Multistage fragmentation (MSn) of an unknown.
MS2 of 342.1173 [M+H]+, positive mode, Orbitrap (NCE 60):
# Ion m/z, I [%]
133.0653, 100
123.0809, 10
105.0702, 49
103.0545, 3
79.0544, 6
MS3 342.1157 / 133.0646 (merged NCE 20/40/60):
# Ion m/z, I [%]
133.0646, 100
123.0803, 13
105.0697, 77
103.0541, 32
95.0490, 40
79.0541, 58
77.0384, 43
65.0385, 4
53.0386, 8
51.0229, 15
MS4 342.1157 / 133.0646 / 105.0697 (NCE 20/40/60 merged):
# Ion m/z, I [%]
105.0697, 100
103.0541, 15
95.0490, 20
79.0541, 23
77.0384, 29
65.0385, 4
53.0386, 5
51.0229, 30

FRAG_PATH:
C19H20NO3S+, minus C10H11NO2S gives C9H9O+, minus CO gives C8H9+
What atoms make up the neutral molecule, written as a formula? C19H19NO3S. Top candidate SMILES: c1ccoc1-c1csc(C(O)CNC(=O)c2ccc(C)cc2C)c1.
